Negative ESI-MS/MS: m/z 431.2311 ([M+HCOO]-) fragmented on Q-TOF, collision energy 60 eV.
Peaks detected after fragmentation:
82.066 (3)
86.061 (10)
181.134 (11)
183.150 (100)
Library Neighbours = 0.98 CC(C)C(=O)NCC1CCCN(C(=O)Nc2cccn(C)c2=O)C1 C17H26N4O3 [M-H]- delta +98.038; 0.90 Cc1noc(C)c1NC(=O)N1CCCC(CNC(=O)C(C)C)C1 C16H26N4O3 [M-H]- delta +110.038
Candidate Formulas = C21H30N4O3 (+2.9 ppm), C16H30F4N4O2 (+6.2 ppm), C14H35FN6OS2 (+8.1 ppm); 50 CHNOPSFCl formulas within 10 ppm
Formula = C21H30N4O3
Fragments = 183.150 C10H19N2O-; 181.134 C10H17N2O-; 86.061 C4H8NO-; 82.066 C5H8N-
Name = 3-[(2-methylpropanamido)methyl]-N-(2-oxo-1-phenylpyrrolidin-3-yl)piperidine-1-carboxamide
Smiles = CC(C)C(=O)NCC1CCCN(C(=O)NC2CCN(c3ccccc3)C2=O)C1
